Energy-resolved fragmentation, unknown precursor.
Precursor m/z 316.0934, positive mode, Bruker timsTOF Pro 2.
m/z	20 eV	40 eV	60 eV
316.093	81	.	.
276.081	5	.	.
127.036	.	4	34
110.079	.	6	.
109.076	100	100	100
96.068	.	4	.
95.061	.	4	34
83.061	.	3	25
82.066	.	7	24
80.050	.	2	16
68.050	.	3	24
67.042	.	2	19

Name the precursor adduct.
[M+H]+
What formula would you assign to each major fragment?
127.036 C7H5F2+; 109.076 C6H9N2+; 95.061 C5H7N2+; 83.061 C4H7N2+
Formula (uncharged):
C13H15F2N3O2S
Structural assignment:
Cn1cc(CCNS(=O)(=O)c2ccccc2C(F)F)cn1
